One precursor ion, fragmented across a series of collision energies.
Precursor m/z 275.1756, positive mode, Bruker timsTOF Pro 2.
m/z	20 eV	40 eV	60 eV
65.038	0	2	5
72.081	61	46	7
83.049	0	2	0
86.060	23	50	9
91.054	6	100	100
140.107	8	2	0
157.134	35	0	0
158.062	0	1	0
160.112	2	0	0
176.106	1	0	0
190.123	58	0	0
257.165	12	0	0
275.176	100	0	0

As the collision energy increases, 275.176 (C16H23N2O2+) gives way to 91.054 (C7H7+) as the dominant ion.
Precursor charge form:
[M+H-H2O]+
Elemental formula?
C16H24N2O3
Canonical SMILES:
CCCC(NC(=O)Cc1ccccc1)C(=O)NCC(C)O
